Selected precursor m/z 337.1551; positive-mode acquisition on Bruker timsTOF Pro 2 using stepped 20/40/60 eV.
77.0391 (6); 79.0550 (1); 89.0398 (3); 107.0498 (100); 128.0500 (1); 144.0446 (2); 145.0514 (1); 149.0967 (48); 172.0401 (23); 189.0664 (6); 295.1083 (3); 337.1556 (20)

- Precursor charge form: [M+H]+
- What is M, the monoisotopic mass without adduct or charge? 336.1474
- What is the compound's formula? C20H20N2O3
- Product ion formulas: 172.0401 C10H6NO2+, 149.0967 C10H13O+, 107.0498 C7H7O+
- Characteristic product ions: 107.0498 = hydroxybenzyl; 77.0391 = phenyl
- Substructures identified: amide, benzene ring, pyridine
- Structure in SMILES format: N(Cc1ccc(OCCC)cc1)C(=O)c1c[nH]c(=O)c2ccccc12
- Title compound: 1-oxo-N-[(4-propoxyphenyl)methyl]-1,2-dihydroisoquinoline-4-carboxamide
